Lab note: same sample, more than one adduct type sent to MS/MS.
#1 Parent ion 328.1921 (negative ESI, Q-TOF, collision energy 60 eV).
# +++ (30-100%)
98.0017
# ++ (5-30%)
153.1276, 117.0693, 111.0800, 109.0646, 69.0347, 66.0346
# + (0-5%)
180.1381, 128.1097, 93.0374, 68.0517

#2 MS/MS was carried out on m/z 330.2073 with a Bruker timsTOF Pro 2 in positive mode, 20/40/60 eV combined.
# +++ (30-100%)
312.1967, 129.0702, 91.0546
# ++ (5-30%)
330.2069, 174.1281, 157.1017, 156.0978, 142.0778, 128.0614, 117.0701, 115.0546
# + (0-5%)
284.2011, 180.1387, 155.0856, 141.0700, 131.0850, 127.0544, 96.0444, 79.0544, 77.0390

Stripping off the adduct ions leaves 329.1994 from 328.1921 as [M-H]-; 329.2000 from 330.2073 as [M+H]+.
Proposed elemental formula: C20H27NO3. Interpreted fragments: from the [M-H]- precursor, 117.0693 C9H9-; 111.0800 C7H11O-; 109.0646 C7H9O-; 69.0347 C4H5O-; 66.0346 C4H4N-. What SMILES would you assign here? CC(C)CC(CC(=O)O)C(=O)N1CC2CC(c3ccccc3)C2C1.
